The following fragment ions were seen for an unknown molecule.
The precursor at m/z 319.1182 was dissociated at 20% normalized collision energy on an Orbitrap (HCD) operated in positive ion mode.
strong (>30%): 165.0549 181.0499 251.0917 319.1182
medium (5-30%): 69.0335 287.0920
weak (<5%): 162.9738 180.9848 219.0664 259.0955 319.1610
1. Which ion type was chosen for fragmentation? [M+H]+
2. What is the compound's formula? C17H18O6
3. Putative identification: Dechlorogriseofulvin
4. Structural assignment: COC1=CC(=O)CC(C)C12Oc1cc(OC)cc(OC)c1C2=O
5. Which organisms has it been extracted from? Penicillium griseofulvum, Penicillium spinulosum, Penicillium sclerotigenum, Penicillium janczewskii and others
